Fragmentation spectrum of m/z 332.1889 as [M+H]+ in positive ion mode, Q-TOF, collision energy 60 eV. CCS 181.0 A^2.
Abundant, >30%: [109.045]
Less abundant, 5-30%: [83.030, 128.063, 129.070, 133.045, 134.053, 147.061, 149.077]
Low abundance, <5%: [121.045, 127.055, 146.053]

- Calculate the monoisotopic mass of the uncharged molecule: 331.1808
- Calculated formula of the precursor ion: C17H23FN5O+
- Main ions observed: 149.077 C10H10F+; 134.053 C9H7F+; 109.045 C7H6F+
- From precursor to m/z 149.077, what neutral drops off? C7H13N5O
- Which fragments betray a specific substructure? 109.045 = fluorobenzyl
- Suggest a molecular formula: C17H22FN5O
- In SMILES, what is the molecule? N(C)(C(=O)Cn1nnnc1C(C)C)C(c1ccc(F)cc1)C1CC1
